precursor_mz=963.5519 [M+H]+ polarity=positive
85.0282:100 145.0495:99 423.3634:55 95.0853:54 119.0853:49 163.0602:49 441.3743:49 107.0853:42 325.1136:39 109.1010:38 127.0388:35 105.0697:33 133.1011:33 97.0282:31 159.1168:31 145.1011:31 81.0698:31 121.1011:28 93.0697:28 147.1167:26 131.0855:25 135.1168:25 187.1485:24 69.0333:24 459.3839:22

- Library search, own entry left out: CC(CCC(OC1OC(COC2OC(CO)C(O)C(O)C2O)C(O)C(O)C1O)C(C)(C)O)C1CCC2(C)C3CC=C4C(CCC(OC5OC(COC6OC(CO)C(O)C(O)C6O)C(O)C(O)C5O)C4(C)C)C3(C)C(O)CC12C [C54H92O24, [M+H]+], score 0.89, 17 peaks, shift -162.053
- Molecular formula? C48H82O19
- Main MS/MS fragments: 325.1136 C12H21O10+, 163.0602 C6H11O5+, 145.0495 C6H9O4+, 127.0388 C6H7O3+, 97.0282 C5H5O2+, 85.0282 C4H5O2+, 69.0333 C4H5O+
- Which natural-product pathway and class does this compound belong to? Terpenoids > Triterpenoids > Cucurbitane triterpenoids
- Molecular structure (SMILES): CC(CCC(OC1OC(COC2OC(CO)C(O)C(O)C2O)C(O)C(O)C1O)C(C)(C)O)C1CCC2(C)C3CC=C4C(CCC(OC5OC(CO)C(O)C(O)C5O)C4(C)C)C3(C)C(O)CC12C
- Name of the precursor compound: Mogroside III
- Which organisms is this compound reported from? Siraitia grosvenorii
- Instrument: Orbitrap ID-X
- Which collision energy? merged NCE 15/20/60
